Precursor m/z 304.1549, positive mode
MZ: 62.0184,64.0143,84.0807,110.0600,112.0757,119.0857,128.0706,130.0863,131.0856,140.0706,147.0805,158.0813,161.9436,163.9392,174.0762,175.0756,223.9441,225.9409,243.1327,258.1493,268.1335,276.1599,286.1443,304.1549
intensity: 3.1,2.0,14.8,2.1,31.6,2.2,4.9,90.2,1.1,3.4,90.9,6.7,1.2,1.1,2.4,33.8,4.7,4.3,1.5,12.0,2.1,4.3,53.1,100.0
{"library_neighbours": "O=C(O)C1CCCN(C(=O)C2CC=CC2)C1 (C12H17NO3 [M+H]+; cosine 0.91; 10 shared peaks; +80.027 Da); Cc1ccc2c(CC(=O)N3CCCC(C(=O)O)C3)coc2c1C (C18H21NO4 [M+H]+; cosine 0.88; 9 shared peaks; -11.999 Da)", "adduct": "[M+H]+", "formula": "C17H21NO4", "fragments": "286.1443 C17H20NO3+; 175.0756 C11H11O2+; 147.0805 C10H11O+; 130.0863 C6H12NO2+; 112.0757 C6H10NO+", "neutral_losses": "H2O (water) to 286.1443", "diagnostic_ions": "84.0807 = tetrahydropyridinium (piperidine type)", "smiles": "Cc1cc2c(cc1C)OC(C(=O)N1CCCC(C(=O)O)C1)C2", "instrument": "Orbitrap ID-X", "collision_energy": "20% (normalized)"}
